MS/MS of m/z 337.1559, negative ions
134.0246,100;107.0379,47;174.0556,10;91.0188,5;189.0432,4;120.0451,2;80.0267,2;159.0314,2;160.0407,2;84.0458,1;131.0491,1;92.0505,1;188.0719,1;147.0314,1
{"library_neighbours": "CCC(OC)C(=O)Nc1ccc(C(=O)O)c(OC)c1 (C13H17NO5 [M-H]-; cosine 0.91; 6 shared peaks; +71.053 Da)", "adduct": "[M-H]-", "neutral_mass": "338.1630", "candidate_formulas": "C20H22N2O3 (+0.4 ppm), C16H26F3O2P (+2.7 ppm), C15H23ClN6O (+2.9 ppm), C20H25ClF2 (+5.6 ppm), C16H18N8O (+8.3 ppm); 45 CHNOPSFCl formulas within 10 ppm", "formula": "C20H22N2O3", "smiles": "c1(OCc2cccc(C)c2)cccc(NC(=O)C2(C(=O)NC)CC2)c1", "name": "N'1-methyl-N1-{3-[(3-methylphenyl)methoxy]phenyl}cyclopropane-1,1-dicarboxamide", "instrument": "Bruker timsTOF Pro 2", "collision_energy": "60 eV", "ccs": "191.6"}
